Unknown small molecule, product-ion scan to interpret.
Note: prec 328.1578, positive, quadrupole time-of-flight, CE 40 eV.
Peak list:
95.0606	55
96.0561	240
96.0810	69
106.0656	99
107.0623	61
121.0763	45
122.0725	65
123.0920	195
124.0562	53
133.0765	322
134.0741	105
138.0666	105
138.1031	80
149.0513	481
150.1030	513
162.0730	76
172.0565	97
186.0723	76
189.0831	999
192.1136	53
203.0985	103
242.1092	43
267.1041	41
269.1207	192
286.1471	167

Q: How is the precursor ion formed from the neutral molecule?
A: [M+H]+
Q: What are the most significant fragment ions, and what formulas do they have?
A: 189.0831 C11H10FN2+; 150.1030 C8H12N3+; 149.0513 C8H6FN2+
Q: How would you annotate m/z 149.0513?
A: C8H6FN2+
Q: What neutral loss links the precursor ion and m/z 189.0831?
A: C6H9N3O
Q: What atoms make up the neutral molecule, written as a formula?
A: C17H18FN5O
Q: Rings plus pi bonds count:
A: 11
Q: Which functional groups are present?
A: amide, aniline nitrogen, nitrile, benzene ring, piperidine, pyrazole, aryl fluoride
Q: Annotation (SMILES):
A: CC(=O)Nc1c[nH]nc1C1CCCN(c2cccc(F)c2C#N)C1
Q: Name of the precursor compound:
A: N-{3-[1-(2-cyano-3-fluorophenyl)piperidin-3-yl]-1H-pyrazol-4-yl}acetamide
